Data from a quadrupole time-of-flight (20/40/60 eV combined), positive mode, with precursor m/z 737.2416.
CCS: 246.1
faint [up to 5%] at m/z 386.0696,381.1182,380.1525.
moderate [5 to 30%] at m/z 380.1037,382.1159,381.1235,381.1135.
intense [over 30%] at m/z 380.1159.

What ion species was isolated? [2M+Na]+
Monoisotopic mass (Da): 357.1259
What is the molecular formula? C17H19N5O2S
